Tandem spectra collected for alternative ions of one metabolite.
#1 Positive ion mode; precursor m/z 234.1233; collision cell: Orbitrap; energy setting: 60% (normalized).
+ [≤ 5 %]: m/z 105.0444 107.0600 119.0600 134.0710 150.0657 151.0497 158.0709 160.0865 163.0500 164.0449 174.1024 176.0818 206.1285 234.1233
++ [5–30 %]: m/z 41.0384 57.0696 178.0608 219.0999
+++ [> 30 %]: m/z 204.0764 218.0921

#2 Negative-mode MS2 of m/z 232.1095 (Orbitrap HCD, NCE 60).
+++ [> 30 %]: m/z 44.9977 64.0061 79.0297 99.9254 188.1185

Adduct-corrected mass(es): 233.1160 from 234.1233 as [M+H]+, 233.1168 from 232.1095 as [M-H]-.
1. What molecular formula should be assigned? C12H15N3O2
2. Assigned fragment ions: from the [M+H]+ precursor, 219.0999 C11H13N3O2+, 218.0921 C11H12N3O2+, 204.0764 C10H10N3O2+, 178.0608 C8H8N3O2+, 57.0696 C4H9+
3. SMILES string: Cn1nc(C(C)(C)C)c2cc(C(=O)O)cnc21
4. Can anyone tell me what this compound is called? 3-tert-butyl-1-methyl-1H-pyrazolo[3,4-b]pyridine-5-carboxylic acid
